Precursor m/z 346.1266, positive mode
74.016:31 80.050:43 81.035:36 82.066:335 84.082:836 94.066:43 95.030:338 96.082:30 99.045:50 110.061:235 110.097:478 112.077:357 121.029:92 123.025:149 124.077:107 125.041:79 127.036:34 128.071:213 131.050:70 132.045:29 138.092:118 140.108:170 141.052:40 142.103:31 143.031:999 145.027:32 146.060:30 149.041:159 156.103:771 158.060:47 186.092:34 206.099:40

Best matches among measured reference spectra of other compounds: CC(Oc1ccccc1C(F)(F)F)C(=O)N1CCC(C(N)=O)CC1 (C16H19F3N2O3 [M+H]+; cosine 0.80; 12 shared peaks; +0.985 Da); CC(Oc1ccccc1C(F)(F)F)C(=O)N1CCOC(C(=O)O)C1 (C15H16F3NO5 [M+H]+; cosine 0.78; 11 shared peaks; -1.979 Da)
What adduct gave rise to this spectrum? [M+H]+
Elemental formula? C16H18F3NO4
IHD? 7
Resolved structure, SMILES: CC(Oc1ccccc1C(F)(F)F)C(=O)N1CCCC(C(=O)O)C1
Instrument: Bruker timsTOF Pro 2
Which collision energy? 60 eV
Collision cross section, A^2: 170.0
